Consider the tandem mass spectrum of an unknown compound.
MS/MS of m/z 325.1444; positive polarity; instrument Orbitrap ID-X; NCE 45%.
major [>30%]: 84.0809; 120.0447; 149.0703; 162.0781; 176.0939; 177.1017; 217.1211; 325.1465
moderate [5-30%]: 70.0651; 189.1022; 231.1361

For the [M+H]+ case the neutral comes to 325.1444 - 1.0073 = 324.1371 Da.
Formula: C13H20N6O2S, +0.9 ppm, RDBE 7 (one of 25 candidates at 5 ppm).
Main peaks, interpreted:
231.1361 C11H15N6+, loss of C2H6O2S
176.0939 C8H10N5+, loss of C5H11NO2S
162.0781 C7H8N5+, loss of C6H13NO2S
84.0809 C5H10N+, loss of C8H11N5O2S; tetrahydropyridinium (piperidine type)
70.0651 C4H8N+, loss of C9H13N5O2S
Bond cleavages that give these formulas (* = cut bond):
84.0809 *C1CCN(*)CC1
Pretty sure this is CN(C1CCN(c2ncnc3ncn(C)c23)CC1)S(C)(=O)=O - formula checks out as C13H20N6O2S.
